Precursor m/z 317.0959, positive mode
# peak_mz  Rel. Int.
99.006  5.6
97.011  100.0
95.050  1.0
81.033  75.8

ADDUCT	[M+H]+
CANDIDATE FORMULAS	C16H16N2O3S (+1.5 ppm), C16H19ClF2S (+7.0 ppm), C10H16ClF3N4O2 (-8.7 ppm), C13H20N2O3S2 (-9.2 ppm); 63 CHNOPSFCl formulas within 10 ppm
FORMULA	C16H16N2O3S
SMILES	O=C(NCc1ccco1)N(Cc1ccco1)Cc1cccs1
INSTRUMENT	Bruker timsTOF Pro 2
COLLISION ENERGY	40 eV
CCS	167.2
